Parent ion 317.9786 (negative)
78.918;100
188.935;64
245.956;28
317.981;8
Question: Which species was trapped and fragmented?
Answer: [M-H]-
Question: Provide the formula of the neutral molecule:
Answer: C11H11BrFNO4
Question: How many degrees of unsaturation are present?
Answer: 6
Question: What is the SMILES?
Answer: O=C(O)CCNC(=O)COc1ccc(F)cc1Br
Question: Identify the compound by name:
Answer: 3-[2-(2-bromo-4-fluorophenoxy)acetamido]propanoic acid
Question: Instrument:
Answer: Bruker timsTOF Pro 2
Question: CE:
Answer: 20/40/60 eV combined
Question: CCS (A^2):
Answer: 179.7
